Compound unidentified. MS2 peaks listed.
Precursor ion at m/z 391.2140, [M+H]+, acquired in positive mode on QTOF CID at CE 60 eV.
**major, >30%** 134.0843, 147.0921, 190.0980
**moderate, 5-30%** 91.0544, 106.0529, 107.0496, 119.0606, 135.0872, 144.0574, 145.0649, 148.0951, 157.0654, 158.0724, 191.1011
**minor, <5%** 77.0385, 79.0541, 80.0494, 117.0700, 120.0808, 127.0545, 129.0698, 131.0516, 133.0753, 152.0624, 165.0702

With [M+H]+ as the ion type, we get M = 391.2140 - 1.0073 = 390.2067.
Considering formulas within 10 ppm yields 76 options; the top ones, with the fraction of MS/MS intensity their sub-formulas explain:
C20H27FN4O3 0.0 ppm, 91%
C13H27FN10OS -1.7 ppm, 91%
C14H28FN8O2P +2.7 ppm, 89%
C23H26N4O2 +2.9 ppm, 91%
C13H24F2N10O2 +4.0 ppm, 87%
Rather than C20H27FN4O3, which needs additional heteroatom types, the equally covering C23H26N4O2 is selected (+2.9 ppm, RDBE 13).
Consistent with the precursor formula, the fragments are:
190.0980 C10H12N3O+, loss of C13H15NO
158.0724 C9H8N3+, loss of C14H19NO2
157.0654 C11H9O+, loss of C12H18N4O
147.0921 C9H11N2+, loss of C14H16N2O2
145.0649 C10H9O+, loss of C13H18N4O
144.0574 C8H6N3+, loss of C15H21NO2
134.0843 C8H10N2+, loss of C15H17N2O2
119.0606 C7H7N2+, loss of C16H20N2O2
107.0496 C7H7O+, loss of C16H20N4O
Portions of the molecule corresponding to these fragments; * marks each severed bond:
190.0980 *C(=O)NCCc1cnc(C2CC2)nc1
147.0921 *CCc1cnc(C2CC2)nc1
134.0843 *Cc1cnc(C2CC2)nc1
119.0606 *c1cnc(C2CC2)nc1
Taken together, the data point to N-[2-(2-cyclopropylpyrimidin-5-yl)ethyl]spiro[chromene-2,4'-piperidine]-1'-carboxamide (C23H26N4O2; O=C(NCCc1cnc(C2CC2)nc1)N1CCC2(C=Cc3ccccc3O2)CC1).
